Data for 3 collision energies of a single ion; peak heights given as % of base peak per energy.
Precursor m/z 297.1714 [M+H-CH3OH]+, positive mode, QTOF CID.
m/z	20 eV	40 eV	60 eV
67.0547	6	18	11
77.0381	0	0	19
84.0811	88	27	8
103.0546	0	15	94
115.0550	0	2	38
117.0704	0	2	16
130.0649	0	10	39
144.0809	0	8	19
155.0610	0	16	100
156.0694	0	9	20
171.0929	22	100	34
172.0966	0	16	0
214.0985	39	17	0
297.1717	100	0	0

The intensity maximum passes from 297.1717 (C17H21N4O+) at low energy to 155.0610 (C10H7N2+) at high energy.
- Top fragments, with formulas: 214.0985 C12H12N3O+; 171.0929 C11H11N2+; 156.0694 C10H8N2+; 155.0610 C10H7N2+; 84.0811 C5H10N+; 77.0381 C6H5+; 67.0547 C5H7+
- What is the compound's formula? C18H24N4O2
- Elucidated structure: COC1(CNC(=O)NCc2cccc(-c3cnn(C)c3)c2)CCC1
